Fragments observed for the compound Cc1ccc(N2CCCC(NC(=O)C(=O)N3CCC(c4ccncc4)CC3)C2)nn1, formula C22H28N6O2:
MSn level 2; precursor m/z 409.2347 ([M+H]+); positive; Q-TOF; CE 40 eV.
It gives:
219.1248(100) C11H15N4O+
176.1189(20) C10H14N3+
409.2359(17) C22H29N6O2+
148.0874(6) C8H10N3+
